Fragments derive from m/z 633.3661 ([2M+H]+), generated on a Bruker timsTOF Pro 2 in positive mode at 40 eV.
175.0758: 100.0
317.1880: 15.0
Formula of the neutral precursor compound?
C18H24N2O3
Identify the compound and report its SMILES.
COc1ccc(C(=O)NC2CCC(=O)NC2(C)C)cc1C1CC1
